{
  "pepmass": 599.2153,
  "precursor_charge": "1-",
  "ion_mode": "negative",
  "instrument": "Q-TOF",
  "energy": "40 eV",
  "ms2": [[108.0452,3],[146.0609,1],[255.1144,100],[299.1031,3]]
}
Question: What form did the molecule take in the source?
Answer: [2M-H]-
Question: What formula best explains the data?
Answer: C16H16N2O4
Question: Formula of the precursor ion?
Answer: C32H31N4O8-
Question: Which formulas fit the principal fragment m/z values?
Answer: 299.1031 C16H15N2O4-; 255.1144 C15H15N2O2-
Question: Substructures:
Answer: carboxylic acid, amide, benzene ring, pyridine
Question: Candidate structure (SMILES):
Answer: c1(=O)ccc(C(=O)NC(C)(C(=O)O)c2ccccc2)cn1C
